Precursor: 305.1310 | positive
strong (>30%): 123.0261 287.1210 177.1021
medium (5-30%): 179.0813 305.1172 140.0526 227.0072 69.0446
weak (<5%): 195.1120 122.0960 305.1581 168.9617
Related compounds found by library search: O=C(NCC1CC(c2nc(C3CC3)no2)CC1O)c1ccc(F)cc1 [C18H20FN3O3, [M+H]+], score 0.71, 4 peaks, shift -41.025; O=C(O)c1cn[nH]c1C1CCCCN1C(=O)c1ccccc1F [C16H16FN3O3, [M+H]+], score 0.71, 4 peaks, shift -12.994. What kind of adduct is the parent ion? [M+H]+. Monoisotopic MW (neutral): 304.1245. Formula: C16H20N2O2S. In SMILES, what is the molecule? O=C(NCCc1ccccc1)NCCC(O)c1ccsc1. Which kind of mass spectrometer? Orbitrap ID-X. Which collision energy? NCE 20.
